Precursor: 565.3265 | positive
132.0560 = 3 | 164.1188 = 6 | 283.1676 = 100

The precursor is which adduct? [2M+H]+. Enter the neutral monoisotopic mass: 282.1593. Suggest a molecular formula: C15H18N6. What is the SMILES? CCc1nnc2n1CC(CNc1ncccc1C#N)CC2. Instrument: Bruker timsTOF Pro 2. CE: 20/40/60 eV combined. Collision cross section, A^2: 225.4.
